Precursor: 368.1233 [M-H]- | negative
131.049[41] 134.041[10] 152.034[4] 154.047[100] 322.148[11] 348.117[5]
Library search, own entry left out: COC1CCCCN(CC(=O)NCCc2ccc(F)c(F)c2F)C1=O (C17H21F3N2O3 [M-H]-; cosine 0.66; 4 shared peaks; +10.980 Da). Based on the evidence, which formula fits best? C17H18F3N3O3. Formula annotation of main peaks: 348.117 C17H16F2N3O3-, 154.047 C8H6F2N-, 134.041 C8H5FN-. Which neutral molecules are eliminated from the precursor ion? FH (hydrogen fluoride) to 348.117. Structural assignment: C1CC(c2cc(NC(=O)NCC(F)(F)c3cccc(F)c3)no2)CCO1. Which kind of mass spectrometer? Bruker timsTOF Pro 2. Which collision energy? 40 eV. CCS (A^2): 197.0.
